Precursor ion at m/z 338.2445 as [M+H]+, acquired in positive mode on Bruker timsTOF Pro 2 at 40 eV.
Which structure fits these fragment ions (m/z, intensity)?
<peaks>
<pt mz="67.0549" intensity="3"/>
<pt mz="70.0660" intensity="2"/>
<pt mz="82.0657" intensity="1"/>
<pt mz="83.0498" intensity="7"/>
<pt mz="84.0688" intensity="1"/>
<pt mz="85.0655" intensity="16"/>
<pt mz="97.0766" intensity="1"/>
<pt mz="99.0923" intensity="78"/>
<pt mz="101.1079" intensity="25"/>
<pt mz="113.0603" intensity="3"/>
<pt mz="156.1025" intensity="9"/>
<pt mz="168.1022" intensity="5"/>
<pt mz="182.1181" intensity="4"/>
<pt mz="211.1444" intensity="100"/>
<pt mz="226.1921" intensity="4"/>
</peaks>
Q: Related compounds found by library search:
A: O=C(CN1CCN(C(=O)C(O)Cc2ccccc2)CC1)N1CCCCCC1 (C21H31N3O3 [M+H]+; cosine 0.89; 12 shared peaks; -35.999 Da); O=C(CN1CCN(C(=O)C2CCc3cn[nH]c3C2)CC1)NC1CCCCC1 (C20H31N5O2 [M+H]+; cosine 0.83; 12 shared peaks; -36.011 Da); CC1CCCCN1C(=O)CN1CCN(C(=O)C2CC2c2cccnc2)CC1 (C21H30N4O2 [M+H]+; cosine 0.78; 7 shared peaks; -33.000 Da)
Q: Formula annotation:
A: C18H31N3O3
Q: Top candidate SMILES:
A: CC1CCCCN1C(=O)CN1CCN(C(=O)C2CCOCC2)CC1
